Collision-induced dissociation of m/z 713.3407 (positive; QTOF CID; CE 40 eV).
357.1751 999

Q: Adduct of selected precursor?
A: [2M+H]+
Q: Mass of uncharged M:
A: 356.1671
Q: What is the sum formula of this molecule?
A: C19H24N4OS
Q: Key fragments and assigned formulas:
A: 357.1751 C19H25N4OS+
